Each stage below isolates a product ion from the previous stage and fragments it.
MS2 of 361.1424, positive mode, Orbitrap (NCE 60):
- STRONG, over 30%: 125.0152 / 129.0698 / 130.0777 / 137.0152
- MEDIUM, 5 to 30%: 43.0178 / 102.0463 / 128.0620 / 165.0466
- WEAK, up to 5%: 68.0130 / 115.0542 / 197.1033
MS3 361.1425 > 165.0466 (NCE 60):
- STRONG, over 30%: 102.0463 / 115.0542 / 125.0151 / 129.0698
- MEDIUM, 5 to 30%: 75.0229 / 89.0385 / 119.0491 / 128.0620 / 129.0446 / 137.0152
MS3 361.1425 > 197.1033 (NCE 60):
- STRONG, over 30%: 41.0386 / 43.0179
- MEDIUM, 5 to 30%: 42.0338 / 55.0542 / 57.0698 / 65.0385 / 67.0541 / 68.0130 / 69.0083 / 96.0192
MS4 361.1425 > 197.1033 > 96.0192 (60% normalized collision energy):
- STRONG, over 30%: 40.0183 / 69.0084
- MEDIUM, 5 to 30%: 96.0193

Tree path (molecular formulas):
C18H22ClN4O2+ -(C8H12N4O2)-> C10H10Cl+
C18H22ClN4O2+ -(C10H9Cl)-> C8H13N4O2+ -(C5H11NO)-> C3H2N3O+
ADDUCT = [M+H]+
FORMULA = C18H21ClN4O2
SMILES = CC1(Cn2cc(C(=O)NC3(c4ccc(Cl)cc4)CCC3)nn2)COC1
